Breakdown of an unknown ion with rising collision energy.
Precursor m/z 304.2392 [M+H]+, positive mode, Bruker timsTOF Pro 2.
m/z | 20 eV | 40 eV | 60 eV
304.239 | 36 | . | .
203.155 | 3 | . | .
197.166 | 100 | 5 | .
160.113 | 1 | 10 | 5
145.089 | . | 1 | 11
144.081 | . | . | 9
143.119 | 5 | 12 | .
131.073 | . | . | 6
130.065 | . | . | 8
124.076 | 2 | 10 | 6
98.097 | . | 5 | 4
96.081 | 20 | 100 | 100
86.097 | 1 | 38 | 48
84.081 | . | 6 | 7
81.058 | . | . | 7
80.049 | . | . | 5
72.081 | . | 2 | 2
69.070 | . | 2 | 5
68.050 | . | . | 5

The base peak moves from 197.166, C11H21N2O+, at the lowest energy to 96.081, C6H10N+, at the highest.
FORMULA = C18H29N3O
SMILES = Cc1ccccc1NC1CCN(CC(=O)NCC(C)C)CC1
